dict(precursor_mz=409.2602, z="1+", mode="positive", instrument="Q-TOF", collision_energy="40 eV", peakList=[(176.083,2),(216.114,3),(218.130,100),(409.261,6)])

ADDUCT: [M+H]+
FORMULA: C24H32N4O2
FRAGMENTS: 218.130 C12H16N3O+
SMILES: Cc1cc(CNC(=O)N2CCOC(CCc3ccccc3)C2)cc(N2CCCC2)n1
NAME: N-{[2-methyl-6-(pyrrolidin-1-yl)pyridin-4-yl]methyl}-2-(2-phenylethyl)morpholine-4-carboxamide
